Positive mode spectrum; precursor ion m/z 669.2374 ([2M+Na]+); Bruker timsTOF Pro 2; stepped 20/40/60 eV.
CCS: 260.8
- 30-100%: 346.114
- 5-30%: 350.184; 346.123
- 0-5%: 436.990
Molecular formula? C16H16F3N3O.
